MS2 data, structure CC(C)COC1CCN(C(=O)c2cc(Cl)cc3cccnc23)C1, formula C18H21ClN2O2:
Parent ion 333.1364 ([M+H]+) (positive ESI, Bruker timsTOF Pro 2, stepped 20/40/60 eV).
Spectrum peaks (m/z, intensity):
126.0343 <0.045> | 127.0421 <0.123> | 162.0112 <0.513> | 190.0066 <1.000> | 333.1374 <0.625>
